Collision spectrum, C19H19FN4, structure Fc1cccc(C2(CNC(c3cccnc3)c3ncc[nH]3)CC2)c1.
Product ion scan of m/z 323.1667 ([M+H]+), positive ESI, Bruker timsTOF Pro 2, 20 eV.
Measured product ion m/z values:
149.077 ... 10%; 158.072 ... 100%; 166.103 ... 5%; 255.130 ... 6%
